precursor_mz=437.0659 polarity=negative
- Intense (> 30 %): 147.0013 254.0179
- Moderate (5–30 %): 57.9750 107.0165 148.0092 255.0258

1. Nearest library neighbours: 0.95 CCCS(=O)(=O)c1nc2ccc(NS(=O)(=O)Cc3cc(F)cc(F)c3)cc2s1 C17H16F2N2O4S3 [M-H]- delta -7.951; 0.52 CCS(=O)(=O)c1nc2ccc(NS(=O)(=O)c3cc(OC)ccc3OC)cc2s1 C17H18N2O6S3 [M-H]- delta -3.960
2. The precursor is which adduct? [M-H]-
3. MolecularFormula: C19H22N2O4S3
4. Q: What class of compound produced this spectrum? Sulfanilides
5. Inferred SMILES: CCCS(=O)(=O)c1nc2ccc(NS(=O)(=O)Cc3cc(C)ccc3C)cc2s1
6. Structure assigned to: 1-(2,5-DIMETHYLPHENYL)-N-[2-(PROPANE-1-SULFONYL)-1,3-BENZOTHIAZOL-6-YL]METHANESULFONAMIDE
7. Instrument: Orbitrap ID-X
8. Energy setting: NCE 45
